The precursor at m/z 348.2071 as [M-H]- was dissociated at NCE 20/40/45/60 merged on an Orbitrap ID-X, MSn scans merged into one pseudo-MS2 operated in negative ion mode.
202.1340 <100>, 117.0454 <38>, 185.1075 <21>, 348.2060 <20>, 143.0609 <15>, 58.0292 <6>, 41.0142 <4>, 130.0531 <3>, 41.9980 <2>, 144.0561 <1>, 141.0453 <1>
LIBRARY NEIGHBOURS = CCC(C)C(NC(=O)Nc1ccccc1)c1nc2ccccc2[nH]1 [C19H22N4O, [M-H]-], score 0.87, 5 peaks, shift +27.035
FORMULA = C22H27N3O
RDBE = 11
SMILES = CC(C)CC(NC(=O)CCCc1ccccc1)c1nc2ccccc2[nH]1
